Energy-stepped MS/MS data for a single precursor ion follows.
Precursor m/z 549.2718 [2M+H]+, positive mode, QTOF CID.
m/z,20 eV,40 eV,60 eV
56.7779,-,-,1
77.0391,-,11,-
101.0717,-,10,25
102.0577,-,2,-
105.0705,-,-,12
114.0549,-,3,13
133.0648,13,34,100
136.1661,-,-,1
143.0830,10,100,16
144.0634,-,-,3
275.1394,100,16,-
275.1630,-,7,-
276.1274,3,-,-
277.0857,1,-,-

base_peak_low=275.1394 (C15H19N2O3+); base_peak_high=133.0648 (C9H9O+)
What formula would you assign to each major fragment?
275.1394 C15H19N2O3+; 143.0830 C6H11N2O2+; 133.0648 C9H9O+; 114.0549 C5H8NO2+; 105.0705 C8H9+; 101.0717 C4H9N2O+; 77.0391 C6H5+
Formula:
C15H18N2O3
Please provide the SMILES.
CC(=O)N1CC(C(=O)NC2CCc3c(O)cccc32)C1
